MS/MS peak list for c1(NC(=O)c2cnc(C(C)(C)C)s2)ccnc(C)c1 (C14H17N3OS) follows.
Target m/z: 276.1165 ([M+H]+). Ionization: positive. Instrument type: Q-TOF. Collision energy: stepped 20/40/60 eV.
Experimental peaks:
276.117  100 C14H18N3OS+
110.061  53
83.991  45 C3H2NS+
140.054  29 C7H10NS+
168.049  17 C8H10NOS+
135.056  4 C7H7N2O+
109.077  4 C6H9N2+
